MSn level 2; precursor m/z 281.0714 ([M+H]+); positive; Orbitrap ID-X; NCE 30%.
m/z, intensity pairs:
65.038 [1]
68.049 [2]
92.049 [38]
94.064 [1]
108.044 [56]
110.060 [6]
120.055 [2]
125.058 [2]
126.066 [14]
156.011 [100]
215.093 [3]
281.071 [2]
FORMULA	C11H12N4O3S
SMILES	COc1nccnc1NS(=O)(=O)c1ccc(N)cc1
NAME	Sulfalene
